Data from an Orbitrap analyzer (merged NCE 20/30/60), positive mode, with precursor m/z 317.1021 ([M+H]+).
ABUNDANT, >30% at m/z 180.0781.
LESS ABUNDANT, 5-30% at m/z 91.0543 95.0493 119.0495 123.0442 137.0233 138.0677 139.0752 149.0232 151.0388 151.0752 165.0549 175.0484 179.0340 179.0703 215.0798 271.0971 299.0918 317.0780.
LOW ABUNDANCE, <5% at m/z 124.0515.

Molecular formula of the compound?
C17H16O6
In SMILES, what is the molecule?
COc1ccc(C(=O)COc2ccc3c(c2)OCO3)cc1OC
Title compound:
2-(1,3-benzodioxol-5-yloxy)-1-(3,4-dimethoxyphenyl)ethanone
